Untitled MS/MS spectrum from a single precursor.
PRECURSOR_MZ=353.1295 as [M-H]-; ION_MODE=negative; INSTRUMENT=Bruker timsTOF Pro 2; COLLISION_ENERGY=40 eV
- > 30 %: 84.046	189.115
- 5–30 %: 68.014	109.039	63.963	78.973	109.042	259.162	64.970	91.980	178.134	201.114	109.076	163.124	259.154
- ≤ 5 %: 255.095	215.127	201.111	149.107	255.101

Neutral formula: C15H22N4O4S. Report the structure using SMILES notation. Cc1nn(C)c(C)c1C1OCCC1CNS(=O)(=O)Cc1ccon1.
